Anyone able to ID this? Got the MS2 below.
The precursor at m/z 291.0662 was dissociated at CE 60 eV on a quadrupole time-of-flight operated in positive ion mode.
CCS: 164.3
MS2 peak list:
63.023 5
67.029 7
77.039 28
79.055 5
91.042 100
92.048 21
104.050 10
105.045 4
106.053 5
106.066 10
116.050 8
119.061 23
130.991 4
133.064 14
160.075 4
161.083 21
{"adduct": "[M+H]+", "neutral_mass": "290.0586", "precursor_ion": "C11H11N6O2S+", "formula": "C11H10N6O2S", "smiles": "O=S(=O)(Nc1ncn(-c2ccccc2)n1)c1c[nH]cn1"}
